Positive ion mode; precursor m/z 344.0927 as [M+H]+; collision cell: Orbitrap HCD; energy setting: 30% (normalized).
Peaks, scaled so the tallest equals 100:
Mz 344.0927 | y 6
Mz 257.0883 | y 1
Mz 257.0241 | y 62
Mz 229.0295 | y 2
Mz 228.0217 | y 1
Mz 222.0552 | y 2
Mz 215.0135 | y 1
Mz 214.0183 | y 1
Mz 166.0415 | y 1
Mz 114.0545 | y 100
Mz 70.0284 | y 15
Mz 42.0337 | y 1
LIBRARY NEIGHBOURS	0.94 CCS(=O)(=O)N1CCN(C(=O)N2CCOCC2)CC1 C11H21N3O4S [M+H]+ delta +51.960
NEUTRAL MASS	343.0854
CANDIDATE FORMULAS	C15H19Cl2N3O2 (0.0 ppm), C18H14FNO5 (-0.5 ppm), C13H17F4NO3S (-3.2 ppm), C13H14F5NO4 (+3.3 ppm); 44 CHNOPSFCl formulas within 5 ppm
FORMULA	C15H19Cl2N3O2
FRAGMENTS	257.0241 C11H11Cl2N2O+; 114.0545 C5H8NO2+; 70.0284 C3H4NO+
GROUPS	aniline nitrogen; urea; benzene ring; piperazine; morpholine; aryl chloride
SMILES	O=C(N1CCOCC1)N1CCN(c2ccc(Cl)c(Cl)c2)CC1
